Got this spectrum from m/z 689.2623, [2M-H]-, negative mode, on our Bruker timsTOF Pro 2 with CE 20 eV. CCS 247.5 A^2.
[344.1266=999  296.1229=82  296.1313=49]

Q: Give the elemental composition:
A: C17H19F4NO2
